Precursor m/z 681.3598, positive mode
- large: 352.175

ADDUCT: [2M+Na]+
NEUTRAL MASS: 329.1852
FORMULA: C17H23N5O2
FRAGMENTS: 352.175 C17H23N5NaO2+
INSTRUMENT: Bruker timsTOF Pro 2
COLLISION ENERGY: 40 eV
CCS: 275.7
